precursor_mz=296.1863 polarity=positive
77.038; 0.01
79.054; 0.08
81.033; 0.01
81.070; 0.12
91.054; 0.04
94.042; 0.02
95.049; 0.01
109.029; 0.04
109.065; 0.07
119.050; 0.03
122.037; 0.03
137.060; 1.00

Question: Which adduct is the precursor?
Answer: [M+H]+
Question: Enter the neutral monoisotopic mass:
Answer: 295.1784
Question: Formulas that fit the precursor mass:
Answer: C13H26FNO5 (-1.6 ppm), C16H25NO4 (+2.3 ppm), C13H29NO4S (-9.2 ppm); 13 CHNOPSFCl formulas within 10 ppm
Question: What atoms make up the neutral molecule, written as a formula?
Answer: C16H25NO4
Question: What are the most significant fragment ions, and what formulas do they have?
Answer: 137.060 C8H9O2+; 81.070 C6H9+; 79.054 C6H7+
Question: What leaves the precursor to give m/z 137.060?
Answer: C8H17NO2
Question: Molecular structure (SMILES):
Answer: COCC1CN(C(=O)c2ccoc2C(C)C)CC(C)(C)O1
Question: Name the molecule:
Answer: 6-(methoxymethyl)-2,2-dimethyl-4-[2-(propan-2-yl)furan-3-carbonyl]morpholine
Question: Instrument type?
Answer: Bruker timsTOF Pro 2
Question: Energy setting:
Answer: 40 eV
Question: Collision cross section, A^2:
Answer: 169.3
